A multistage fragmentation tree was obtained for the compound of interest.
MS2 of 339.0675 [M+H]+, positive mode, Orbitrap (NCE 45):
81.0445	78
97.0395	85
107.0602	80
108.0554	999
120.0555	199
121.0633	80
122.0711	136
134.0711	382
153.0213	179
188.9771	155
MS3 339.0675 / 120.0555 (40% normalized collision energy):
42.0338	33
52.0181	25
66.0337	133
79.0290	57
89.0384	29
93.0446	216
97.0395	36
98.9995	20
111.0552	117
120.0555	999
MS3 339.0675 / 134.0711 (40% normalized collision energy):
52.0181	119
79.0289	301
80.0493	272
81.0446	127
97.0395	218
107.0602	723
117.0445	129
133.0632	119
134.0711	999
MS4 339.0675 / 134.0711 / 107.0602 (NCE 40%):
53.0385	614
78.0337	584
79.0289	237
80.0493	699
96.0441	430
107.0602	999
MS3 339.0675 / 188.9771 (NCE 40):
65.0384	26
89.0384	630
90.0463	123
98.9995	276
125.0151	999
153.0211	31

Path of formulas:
C14H16ClN4O2S+, minus C8H10ClNO2S gives C6H6N3+
C14H16ClN4O2S+, minus C7H8ClNO2S gives C7H8N3+, minus CHN gives C6H7N2+
C14H16ClN4O2S+, minus C7H10N4 gives C7H6ClO2S+
Proposed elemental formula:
C14H15ClN4O2S
SMILES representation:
Cc1ccc(S(=O)(=O)NC2CN(c3cnccn3)C2)cc1Cl
